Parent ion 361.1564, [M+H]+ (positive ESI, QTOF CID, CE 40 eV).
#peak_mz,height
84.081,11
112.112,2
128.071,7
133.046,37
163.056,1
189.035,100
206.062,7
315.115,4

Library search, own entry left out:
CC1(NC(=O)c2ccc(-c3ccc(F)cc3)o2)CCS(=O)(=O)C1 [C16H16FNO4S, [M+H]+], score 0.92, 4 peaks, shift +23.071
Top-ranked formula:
C19H21FN2O4
Peak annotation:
206.062 C11H9FNO2+, 189.035 C11H6FO2+, 133.046 C9H6F+, 128.071 C6H10NO2+, 84.081 C5H10N+
Signature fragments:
84.081 = tetrahydropyridinium (piperidine type)
Functional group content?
amide; carbamate; benzene ring; piperidine; furan; aryl fluoride
Enter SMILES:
CCOC(=O)N1CCC(NC(=O)c2ccc(-c3ccc(F)cc3)o2)CC1
